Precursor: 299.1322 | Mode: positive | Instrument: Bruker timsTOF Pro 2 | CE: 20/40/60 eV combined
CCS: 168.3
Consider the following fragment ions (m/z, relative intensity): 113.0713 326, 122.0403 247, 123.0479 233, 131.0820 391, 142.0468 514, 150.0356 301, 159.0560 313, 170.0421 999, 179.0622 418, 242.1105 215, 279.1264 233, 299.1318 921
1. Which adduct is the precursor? [M+H]+
2. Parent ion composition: C13H17F2N4O2+
3. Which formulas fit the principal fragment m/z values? 279.1264 C13H16FN4O2+; 242.1105 C11H14F2N3O+; 170.0421 C8H6F2NO+; 142.0468 C7H6F2N+; 122.0403 C7H5FN+; 113.0713 C5H9N2O+
4. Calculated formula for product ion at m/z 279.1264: C13H16FN4O2+
5. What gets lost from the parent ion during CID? FH (hydrogen fluoride) to 279.1264
6. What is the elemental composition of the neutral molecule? C13H16F2N4O2
7. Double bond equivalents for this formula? 7
8. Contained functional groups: amide; urea; pyridine
9. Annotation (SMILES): CNC(=O)NC1CN(C(=O)c2ccc(C(C)(F)F)nc2)C1
